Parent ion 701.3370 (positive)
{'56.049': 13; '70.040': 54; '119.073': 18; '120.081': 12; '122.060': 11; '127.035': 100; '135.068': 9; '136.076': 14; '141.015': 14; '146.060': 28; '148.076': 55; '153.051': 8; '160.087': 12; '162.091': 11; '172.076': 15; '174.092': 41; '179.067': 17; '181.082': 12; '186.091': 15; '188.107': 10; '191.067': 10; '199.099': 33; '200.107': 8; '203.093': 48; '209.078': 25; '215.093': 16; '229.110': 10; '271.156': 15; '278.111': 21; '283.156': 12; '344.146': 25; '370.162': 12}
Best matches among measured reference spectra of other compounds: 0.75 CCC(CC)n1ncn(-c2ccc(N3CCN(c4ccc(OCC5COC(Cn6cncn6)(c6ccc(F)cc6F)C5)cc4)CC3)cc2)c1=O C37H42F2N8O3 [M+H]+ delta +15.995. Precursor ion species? [M+H]+. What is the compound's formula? C37H42F2N8O4. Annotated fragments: 278.111 C14H14F2N3O+; 215.093 C11H11N4O+; 203.093 C10H11N4O+; 174.092 C11H12NO+; 148.076 C9H10NO+; 146.060 C9H8NO+; 127.035 C7H5F2+; 70.040 C2H4N3+. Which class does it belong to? Piperazines. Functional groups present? alcohol; aniline nitrogen; benzene ring; piperazine; aryl fluoride. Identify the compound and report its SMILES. CCC(C(C)O)n1ncn(-c2ccc(N3CCN(c4ccc(OCC5COC(Cn6cncn6)(c6ccc(F)cc6F)C5)cc4)CC3)cc2)c1=O. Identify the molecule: Posaconazole. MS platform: Orbitrap ID-X. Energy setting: NCE 45.
